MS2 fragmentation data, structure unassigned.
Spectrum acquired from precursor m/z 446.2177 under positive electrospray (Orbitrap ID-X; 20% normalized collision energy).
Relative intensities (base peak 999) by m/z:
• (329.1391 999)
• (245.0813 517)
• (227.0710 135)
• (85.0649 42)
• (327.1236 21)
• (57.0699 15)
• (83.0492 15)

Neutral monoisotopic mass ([M+NH4]+): 446.2177 - 18.0338 = 428.1839 Da
At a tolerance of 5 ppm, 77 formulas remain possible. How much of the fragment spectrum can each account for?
C17H28N6O5S -0.7 ppm, 100%
C24H28O7 +0.9 ppm, 100%
C17H34ClN2O6P -1.0 ppm, 100%
C19H31F3O5S -1.3 ppm, 100%
C25H24N4O3 -2.3 ppm, 100%
Candidate C24H28O7 preferred (+0.9 ppm, RDBE 11); candidates such as C25H24N4O3 achieve the same coverage only with more heteroatom kinds.
The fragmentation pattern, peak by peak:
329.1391 C19H21O5+, loss of C5H11NO2
245.0813 C14H13O4+, loss of C10H19NO3
227.0710 C14H11O3+, loss of C10H21NO4
85.0649 C5H9O+, loss of C19H23NO6
Anyone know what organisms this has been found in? Glehnia littoralis
The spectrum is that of [8,8-dimethyl-10-(3-methylbut-2-enoyloxy)-2-oxo-9,10-dihydropyrano[2,3-f]chromen-9-yl] 3-methylbutanoate, C24H28O7, SMILES CC(C)=CC(=O)OC1c2c(ccc3ccc(=O)oc23)OC(C)(C)C1OC(=O)CC(C)C.
